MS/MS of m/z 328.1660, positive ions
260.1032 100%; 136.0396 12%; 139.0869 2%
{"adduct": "[M+H]+", "candidate_formulas": "C11H21N9OS (-0.8 ppm), C18H21N3O3 (+1.3 ppm), C14H25F3NO2P (+3.7 ppm), C14H17N9O (+9.5 ppm); 36 CHNOPSFCl formulas within 10 ppm", "formula": "C18H21N3O3", "precursor_ion": "C18H22N3O3+", "fragments": "260.1032 C13H14N3O3+, 136.0396 C7H6NO2+", "smiles": "C1CCC(Oc2cc(CNC(=O)c3cccnc3OC)ccn2)C1", "instrument": "Bruker timsTOF Pro 2", "collision_energy": "20 eV", "ccs": "184.2"}
